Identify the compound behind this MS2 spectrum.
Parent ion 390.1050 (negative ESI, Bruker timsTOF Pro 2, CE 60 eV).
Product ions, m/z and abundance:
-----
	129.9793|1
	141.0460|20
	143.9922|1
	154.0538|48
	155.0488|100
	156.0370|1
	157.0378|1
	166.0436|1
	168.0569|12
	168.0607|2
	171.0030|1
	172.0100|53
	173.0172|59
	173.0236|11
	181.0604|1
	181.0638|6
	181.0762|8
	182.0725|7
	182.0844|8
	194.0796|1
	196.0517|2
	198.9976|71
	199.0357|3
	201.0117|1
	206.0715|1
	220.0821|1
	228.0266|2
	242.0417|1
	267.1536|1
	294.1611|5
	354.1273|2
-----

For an [M-H]- ion, the uncharged species has mass 390.1050 + 1.0073 = 391.1123 Da.
139 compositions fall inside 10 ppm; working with C19H22ClN3O2S (+0.4 ppm; RDBE 10).
So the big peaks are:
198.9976 C10H3N2OS-, loss of C9H18ClNO
182.0725 C11H8N3-, loss of C8H13ClO2S
173.0172 C9H5N2S-, loss of C10H16ClNO2
172.0100 C9H4N2S-, loss of C10H17ClNO2
168.0569 C10H6N3-, loss of C9H15ClO2S
Best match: O=C(Nc1cccnc1-c1ccc(Cl)s1)N1CCC(C2CCOCC2)C1 [C19H22ClN3O2S]
